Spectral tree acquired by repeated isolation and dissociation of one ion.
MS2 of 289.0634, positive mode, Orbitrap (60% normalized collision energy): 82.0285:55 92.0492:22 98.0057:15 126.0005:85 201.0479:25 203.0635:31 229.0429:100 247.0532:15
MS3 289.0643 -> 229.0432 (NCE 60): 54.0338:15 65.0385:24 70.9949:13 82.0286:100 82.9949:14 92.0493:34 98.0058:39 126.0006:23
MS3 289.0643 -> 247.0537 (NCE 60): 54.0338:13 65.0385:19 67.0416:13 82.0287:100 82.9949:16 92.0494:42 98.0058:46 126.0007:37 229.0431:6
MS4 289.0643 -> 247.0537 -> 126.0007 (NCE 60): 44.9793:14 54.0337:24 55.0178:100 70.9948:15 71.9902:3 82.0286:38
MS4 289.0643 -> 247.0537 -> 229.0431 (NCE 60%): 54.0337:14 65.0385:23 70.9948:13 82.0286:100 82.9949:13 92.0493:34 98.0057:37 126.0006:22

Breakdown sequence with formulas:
C14H13N2O3S+ -(C2H4O2)-> C12H9N2OS+
C14H13N2O3S+ -(C2H2O)-> C12H11N2O2S+ -(C7H7NO)-> C5H4NOS+
C14H13N2O3S+ -(C2H2O)-> C12H11N2O2S+ -(H2O)-> C12H9N2OS+
Adduct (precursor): [M+H]+. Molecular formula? C14H12N2O3S. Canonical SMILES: CC(=O)N(c1ccccc1)c1nc(C=CC(=O)O)cs1.
